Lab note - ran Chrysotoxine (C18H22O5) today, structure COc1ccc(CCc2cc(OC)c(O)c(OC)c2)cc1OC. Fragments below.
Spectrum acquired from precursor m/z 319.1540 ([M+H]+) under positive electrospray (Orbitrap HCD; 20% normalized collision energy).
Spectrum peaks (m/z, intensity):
165.0910; 100 = C10H13O2+
181.0858; 69 = C10H13O3+
151.0752; 11 = C9H11O2+
150.0676; 3 = C9H10O2+
319.1533; 3 = C18H23O5+
